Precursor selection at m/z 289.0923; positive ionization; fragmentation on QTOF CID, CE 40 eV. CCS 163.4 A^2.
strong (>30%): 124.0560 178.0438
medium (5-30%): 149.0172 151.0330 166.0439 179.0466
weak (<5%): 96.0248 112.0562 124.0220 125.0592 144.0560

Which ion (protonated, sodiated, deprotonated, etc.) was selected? [M+H]+
Formula: C14H13FN4S
Which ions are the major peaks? 178.0438 C8H8N3S+; 166.0439 C7H8N3S+; 151.0330 C7H7N2S+; 149.0172 C7H5N2S+; 124.0560 C7H7FN+
Name: N-[2-(3-fluoropyridin-2-yl)ethyl]-6-methylthieno[2,3-d]pyrimidin-4-amine
Report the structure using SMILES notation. c1(C)cc2c(NCCc3ncccc3F)ncnc2s1
